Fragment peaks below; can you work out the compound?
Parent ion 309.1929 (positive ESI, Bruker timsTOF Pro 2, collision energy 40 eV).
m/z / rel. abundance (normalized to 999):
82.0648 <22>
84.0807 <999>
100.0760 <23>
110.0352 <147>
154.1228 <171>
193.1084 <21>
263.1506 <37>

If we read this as [M+H]+, the neutral should be 309.1929 - 1.0073 = 308.1856 Da.
Taking C15H24N4O3 from the 14 candidates at 10 ppm (+2.5 ppm error, RDBE 6).
Fragment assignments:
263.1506 C13H19N4O2+, loss of ethanol (C2H6O)
154.1228 C9H16NO+, loss of C6H9N3O2
110.0352 C4H4N3O+, loss of C11H21NO2
84.0807 C5H10N+, loss of C10H15N3O3; tetrahydropyridinium (piperidine type)
Annotation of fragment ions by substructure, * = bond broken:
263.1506 *C(=O)c1ncn(C2CCN(C(=O)CCC)CC2)c1N
154.1228 *C1CCN(C(=O)CCC)CC1
110.0352 *C(=O)c1ncn(*)c1N
84.0807 *C1CCN(*)CC1
Candidate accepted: CCCC(=O)N1CCC(n2cnc(C(=O)OCC)c2N)CC1, C15H24N4O3.
